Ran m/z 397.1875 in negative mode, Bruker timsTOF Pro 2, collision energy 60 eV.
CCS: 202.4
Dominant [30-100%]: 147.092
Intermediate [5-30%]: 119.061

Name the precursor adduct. [M+HCOO]-. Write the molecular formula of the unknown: C20H24N4O2. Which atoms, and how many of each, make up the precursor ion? C21H25N4O4-. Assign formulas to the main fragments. 147.092 C9H11N2-, 119.061 C7H7N2-. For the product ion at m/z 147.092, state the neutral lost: C12H14N2O4. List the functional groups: urea, pyridine. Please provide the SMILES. O=C(Nc1cnc2c(c1)CCCC2)NC1CCCOC1c1ccncc1. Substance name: 3-[(2R,3S)-2-(pyridin-4-yl)oxan-3-yl]-1-(5,6,7,8-tetrahydroquinolin-3-yl)urea.
